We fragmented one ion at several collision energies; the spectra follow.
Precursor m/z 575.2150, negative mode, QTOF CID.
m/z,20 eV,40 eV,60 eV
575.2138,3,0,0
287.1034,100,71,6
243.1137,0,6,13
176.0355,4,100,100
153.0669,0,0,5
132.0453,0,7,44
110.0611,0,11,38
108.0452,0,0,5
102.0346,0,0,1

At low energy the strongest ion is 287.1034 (C15H15N2O4-), but at high energy 176.0355 (C9H6NO3-) outgrows it.
Question: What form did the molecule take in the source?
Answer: [2M-H]-
Question: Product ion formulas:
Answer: 287.1034 C15H15N2O4-, 243.1137 C14H15N2O2-, 176.0355 C9H6NO3-, 132.0453 C8H6NO-, 110.0611 C6H8NO-
Question: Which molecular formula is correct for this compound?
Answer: C15H16N2O4
Question: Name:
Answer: 3-{[(4-cyanooxan-4-yl)formamido]methyl}benzoic acid
Question: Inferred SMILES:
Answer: O=C(O)c1cccc(CNC(=O)C2(C#N)CCOCC2)c1
